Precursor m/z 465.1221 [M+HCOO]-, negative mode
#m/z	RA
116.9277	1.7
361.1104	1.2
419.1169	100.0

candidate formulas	C24H21ClN2O3 (-0.4 ppm), C12H21ClF4N8S (+1.1 ppm), C20H19F3N4OS (+1.7 ppm), C21H22ClFN2O4 (-3.1 ppm); 111 CHNOPSFCl formulas within 5 ppm
formula	C24H21ClN2O3
precursor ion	C25H22ClN2O5-
name	N-(1-benzoyl-1,2,3,4-tetrahydroquinolin-7-yl)-2-(4-chlorophenoxy)acetamide
smiles	O=C(COc1ccc(Cl)cc1)Nc1ccc2c(c1)N(C(=O)c1ccccc1)CCC2
instrument	Orbitrap ID-X
collision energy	15% (normalized)
